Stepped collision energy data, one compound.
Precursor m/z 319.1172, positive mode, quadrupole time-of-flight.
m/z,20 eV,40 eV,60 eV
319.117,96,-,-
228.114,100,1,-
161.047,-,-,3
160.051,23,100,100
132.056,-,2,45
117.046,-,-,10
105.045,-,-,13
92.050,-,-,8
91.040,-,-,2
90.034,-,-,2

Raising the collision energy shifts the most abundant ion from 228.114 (C13H14N3O+) to 160.051 (C8H6N3O+).
- So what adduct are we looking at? [M+Na]+
- Annotated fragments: 228.114 C13H14N3O+, 160.051 C8H6N3O+, 132.056 C7H6N3+, 117.046 C7H5N2+
- Formula: C16H16N4O2
- SMILES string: O=C(Nc1nc2ccccc2n1C1CCCC1)c1ccon1
